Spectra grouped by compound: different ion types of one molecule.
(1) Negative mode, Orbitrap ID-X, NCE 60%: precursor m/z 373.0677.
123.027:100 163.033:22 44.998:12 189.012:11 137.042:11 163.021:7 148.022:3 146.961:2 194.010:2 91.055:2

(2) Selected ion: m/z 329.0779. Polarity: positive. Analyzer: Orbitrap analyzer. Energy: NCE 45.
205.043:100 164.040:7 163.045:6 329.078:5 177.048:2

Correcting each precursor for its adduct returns 328.0695 from 373.0677 as [M+HCOO]-; 328.0706 from 329.0779 as [M+H]+.
1. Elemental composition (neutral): C17H16N2OS2
2. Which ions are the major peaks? from the [M+HCOO]- precursor, 189.012 C9H5N2OS-, 163.033 C8H7N2S-, 163.021 C9H7OS-, 137.042 C8H9S-, 123.027 C7H7S-
3. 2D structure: Cc1ccc(SCC(=O)Nc2ccc3nc(C)sc3c2)cc1
